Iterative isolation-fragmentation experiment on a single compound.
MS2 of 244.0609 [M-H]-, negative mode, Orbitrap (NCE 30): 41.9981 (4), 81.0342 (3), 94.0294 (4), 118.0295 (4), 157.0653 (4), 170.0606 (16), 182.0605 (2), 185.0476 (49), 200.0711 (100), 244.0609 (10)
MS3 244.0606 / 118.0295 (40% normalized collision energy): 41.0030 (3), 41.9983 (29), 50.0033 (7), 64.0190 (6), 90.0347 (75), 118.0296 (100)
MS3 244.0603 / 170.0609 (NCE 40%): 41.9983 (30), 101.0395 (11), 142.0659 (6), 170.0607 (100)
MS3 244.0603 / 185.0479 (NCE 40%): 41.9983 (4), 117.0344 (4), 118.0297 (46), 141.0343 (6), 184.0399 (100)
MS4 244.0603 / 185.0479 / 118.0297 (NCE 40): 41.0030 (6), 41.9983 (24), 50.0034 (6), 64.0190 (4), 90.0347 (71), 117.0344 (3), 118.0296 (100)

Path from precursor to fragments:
C13H10NO4-, minus C2H2O3 gives C11H8NO-
C13H10NO4-, minus C2H3O2 gives C11H7NO2-
Molecular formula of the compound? C13H11NO4. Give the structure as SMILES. COc1ccccc1-c1ccc(C(=O)O)c(=O)[nH]1.
